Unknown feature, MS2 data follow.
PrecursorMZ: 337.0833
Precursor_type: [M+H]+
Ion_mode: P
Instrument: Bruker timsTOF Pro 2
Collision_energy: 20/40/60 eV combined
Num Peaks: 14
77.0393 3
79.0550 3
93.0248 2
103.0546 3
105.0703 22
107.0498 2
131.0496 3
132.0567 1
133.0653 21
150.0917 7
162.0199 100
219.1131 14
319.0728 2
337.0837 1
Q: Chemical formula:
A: C13H15F3N2O3S
Q: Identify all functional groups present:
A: urea; benzene ring; trifluoromethyl
Q: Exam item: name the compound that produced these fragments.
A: 1-(3,4-dihydro-2H-1-benzopyran-3-yl)-3-(2-trifluoromethanesulfinylethyl)urea
Q: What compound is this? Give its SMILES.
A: O=C(NCCS(=O)C(F)(F)F)NC1COc2ccccc2C1
